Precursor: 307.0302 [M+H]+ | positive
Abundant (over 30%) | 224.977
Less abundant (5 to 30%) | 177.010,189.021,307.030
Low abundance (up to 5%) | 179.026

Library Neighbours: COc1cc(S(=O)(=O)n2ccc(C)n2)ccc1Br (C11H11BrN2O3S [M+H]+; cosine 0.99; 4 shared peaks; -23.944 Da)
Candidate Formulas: C14H11ClN2O2S (-0.2 ppm), C10H14Cl2F2O4 (-2.6 ppm), C11H12ClFN2O3S (-3.9 ppm), C15H3F5N2 (+4.2 ppm), C9H6ClF3N6O (-4.7 ppm); 42 CHNOPSFCl formulas within 5 ppm
Formula: C14H11ClN2O2S
Smiles: Cc1ccn(S(=O)(=O)c2ccc(Cl)c3ccccc23)n1
Name: 1-[(4-chloronaphthalen-1-yl)sulfonyl]-3-methyl-1H-pyrazole
Instrument: Orbitrap ID-X
Collision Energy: 15% (normalized)
